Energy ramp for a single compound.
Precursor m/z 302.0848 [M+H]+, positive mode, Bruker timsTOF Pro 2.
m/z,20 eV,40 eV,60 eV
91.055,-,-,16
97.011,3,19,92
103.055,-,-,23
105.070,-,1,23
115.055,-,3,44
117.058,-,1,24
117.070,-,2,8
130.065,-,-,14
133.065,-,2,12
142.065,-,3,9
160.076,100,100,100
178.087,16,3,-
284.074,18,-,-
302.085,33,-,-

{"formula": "C16H15NO3S", "smiles": "O=C(O)c1cccc2c1CN(C(=O)Cc1ccsc1)CC2"}
